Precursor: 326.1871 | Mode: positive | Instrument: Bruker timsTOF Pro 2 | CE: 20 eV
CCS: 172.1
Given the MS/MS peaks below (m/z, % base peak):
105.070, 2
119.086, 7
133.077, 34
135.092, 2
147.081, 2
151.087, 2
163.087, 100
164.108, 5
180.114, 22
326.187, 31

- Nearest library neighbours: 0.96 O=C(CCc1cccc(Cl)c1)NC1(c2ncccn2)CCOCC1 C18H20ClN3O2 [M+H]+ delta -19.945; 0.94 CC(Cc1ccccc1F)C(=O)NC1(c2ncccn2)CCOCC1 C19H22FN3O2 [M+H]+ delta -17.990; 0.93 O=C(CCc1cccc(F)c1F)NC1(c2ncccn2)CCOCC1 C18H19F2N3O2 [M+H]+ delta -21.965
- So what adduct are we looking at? [M+H]+
- Which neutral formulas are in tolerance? C10H25FN7O2P (+2.1 ppm), C19H23N3O2 (+2.4 ppm), C16H27ClF3N (+4.3 ppm); 28 CHNOPSFCl formulas within 10 ppm
- Which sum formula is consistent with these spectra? C19H23N3O2
- Precursor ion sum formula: C19H24N3O2+
- Anyone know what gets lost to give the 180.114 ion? C10H10O
- Structure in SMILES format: Cc1ccccc1CCC(=O)NC1(c2ncccn2)CCOCC1
- Can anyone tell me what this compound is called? 3-(2-methylphenyl)-N-[4-(pyrimidin-2-yl)oxan-4-yl]propanamide
